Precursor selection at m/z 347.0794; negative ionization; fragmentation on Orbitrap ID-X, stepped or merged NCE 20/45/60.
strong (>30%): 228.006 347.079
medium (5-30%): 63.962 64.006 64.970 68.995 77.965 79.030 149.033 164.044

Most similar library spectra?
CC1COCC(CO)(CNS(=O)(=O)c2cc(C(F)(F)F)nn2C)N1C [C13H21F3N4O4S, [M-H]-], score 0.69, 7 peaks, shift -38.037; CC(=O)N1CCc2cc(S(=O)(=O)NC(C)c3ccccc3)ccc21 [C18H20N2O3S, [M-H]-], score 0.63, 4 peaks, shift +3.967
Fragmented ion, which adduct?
[M-H]-
Best-fit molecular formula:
C13H15F3N4O2S
functional_groups:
sulfonamide; pyridine; pyrazole; trifluoromethyl
Connectivity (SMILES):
Cn1nc(C(F)(F)F)cc1S(=O)(=O)NCCCc1ccccn1
